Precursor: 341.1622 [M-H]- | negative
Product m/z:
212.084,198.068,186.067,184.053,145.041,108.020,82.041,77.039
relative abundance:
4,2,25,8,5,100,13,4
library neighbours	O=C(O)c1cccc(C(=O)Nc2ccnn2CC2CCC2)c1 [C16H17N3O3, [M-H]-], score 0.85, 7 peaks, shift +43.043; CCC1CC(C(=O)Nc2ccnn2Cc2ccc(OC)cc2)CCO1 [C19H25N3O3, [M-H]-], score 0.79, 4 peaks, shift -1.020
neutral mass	342.1692
formula	C18H22N4O3
fragments	186.067 C10H8N3O-; 108.020 C4H2N3O-; 82.041 C3H4N3-
smiles	CCN1CCC(n2nccc2NC(=O)c2cccc(C(=O)O)c2)CC1
instrument	Bruker timsTOF Pro 2
collision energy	60 eV
ccs	186.7
